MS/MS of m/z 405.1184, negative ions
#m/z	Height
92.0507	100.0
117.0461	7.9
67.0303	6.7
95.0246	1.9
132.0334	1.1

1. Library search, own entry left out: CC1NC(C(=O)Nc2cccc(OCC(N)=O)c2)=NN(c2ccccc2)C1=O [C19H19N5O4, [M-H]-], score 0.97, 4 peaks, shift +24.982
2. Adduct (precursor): [M-H]-
3. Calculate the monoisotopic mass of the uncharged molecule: 406.1253
4. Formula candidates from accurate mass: C19H17F3N4O3 (+1.0 ppm), C16H26N2O6S2 (+6.0 ppm), C19H29Cl2O3P (+6.3 ppm); 179 CHNOPSFCl formulas within 10 ppm
5. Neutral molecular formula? C19H17F3N4O3
6. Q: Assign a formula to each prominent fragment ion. 117.0461 C7H5N2-; 92.0507 C6H6N-; 67.0303 C3H3N2-
7. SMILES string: CC1NC(C(=O)Nc2cccc(OCC(F)(F)F)c2)=NN(c2ccccc2)C1=O
8. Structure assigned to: 5-methyl-6-oxo-1-phenyl-N-[3-(2,2,2-trifluoroethoxy)phenyl]-1,4,5,6-tetrahydro-1,2,4-triazine-3-carboxamide
9. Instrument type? Bruker timsTOF Pro 2
10. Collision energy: 60 eV
11. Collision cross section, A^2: 200.1
